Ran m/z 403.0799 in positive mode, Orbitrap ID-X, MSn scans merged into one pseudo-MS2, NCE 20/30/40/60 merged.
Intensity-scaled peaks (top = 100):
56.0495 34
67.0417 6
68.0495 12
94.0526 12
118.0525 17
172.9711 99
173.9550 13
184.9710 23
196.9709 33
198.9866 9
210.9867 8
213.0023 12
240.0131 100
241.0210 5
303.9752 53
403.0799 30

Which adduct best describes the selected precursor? [M+H]+. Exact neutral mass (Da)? 402.0725. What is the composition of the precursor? C15H24BrN4O2S+. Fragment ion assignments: 303.9752 C9H11BrN3O2S+, 240.0131 C9H11BrN3+, 196.9709 C7H6BrN2+, 184.9710 C6H6BrN2+, 172.9711 C5H6BrN2+, 118.0525 C7H6N2+, 94.0526 C5H6N2+, 56.0495 C3H6N+. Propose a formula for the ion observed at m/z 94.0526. C5H6N2+. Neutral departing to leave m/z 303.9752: C6H13N. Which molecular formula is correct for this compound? C15H23BrN4O2S. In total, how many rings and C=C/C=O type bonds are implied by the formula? 6. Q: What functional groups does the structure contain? sulfonamide; pyridine; piperidine; piperazine; aryl bromide. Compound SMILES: CC1CCN(S(=O)(=O)N2CCN(c3ccc(Br)cn3)CC2)CC1.
